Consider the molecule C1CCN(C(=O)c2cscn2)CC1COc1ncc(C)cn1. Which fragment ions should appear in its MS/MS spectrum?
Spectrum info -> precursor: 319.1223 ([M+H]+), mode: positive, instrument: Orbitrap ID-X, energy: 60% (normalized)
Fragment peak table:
79.0538/3 [C6H7+]; 81.0694/11 [C6H9+]; 111.9847/30 [C4H2NOS+]
129.0113/2 [C4H5N2OS+]; 129.9953/100; 141.0113/8 [C5H5N2OS+]
155.0269/13 [C6H7N2OS+]; 180.0475/3 [C9H10NOS+]; 209.0741/6 [C10H13N2OS+]
